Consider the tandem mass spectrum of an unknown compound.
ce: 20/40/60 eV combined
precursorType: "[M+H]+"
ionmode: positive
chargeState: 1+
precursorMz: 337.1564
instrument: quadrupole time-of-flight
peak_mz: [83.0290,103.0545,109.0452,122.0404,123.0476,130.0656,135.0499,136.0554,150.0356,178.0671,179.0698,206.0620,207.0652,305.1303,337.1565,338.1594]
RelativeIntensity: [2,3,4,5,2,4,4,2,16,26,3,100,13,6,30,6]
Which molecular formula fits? C17H21FN2O4
Structural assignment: COCC1CN(C(=O)c2cc(N3CCCC3=O)ccc2F)CCO1
What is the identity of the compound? 1-{4-fluoro-3-[2-(methoxymethyl)morpholine-4-carbonyl]phenyl}pyrrolidin-2-one
